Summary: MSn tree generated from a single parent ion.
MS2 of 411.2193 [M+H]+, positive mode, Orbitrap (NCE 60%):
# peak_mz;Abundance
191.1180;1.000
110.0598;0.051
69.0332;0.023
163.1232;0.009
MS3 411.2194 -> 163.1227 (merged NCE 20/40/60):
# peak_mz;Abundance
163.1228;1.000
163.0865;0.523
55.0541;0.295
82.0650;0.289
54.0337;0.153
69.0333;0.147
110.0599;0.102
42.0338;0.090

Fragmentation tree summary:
C23H28FN4O2+ -(C13H13FN2O2)-> C10H15N2+
1. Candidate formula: C23H27FN4O2
2. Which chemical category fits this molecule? Organoheterocyclic compounds / Pyridopyrimidines
3. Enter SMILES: Cc1nc2n(c(=O)c1CCN1CCC(c3noc4cc(F)ccc34)CC1)CCCC2
4. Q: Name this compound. risperidone
